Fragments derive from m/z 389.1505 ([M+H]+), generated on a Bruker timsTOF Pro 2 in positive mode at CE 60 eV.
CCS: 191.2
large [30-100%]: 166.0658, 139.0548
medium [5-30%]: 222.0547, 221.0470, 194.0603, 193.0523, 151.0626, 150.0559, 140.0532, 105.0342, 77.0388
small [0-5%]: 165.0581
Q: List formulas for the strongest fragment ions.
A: 222.0547 C14H8NO2+, 221.0470 C14H7NO2+, 194.0603 C13H8NO+, 193.0523 C13H7NO+, 166.0658 C12H8N+, 151.0626 C8H9NO2+, 105.0342 C7H5O+, 77.0388 C6H5+
Q: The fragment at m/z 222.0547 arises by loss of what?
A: C9H13NO2
Q: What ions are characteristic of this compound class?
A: 105.0342 = benzoyl; 77.0388 = phenyl
Q: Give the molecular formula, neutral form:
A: C23H20N2O4
Q: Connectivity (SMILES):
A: COc1ccc(N(C)C(=O)c2ccc3noc(-c4ccccc4)c3c2)cc1OC
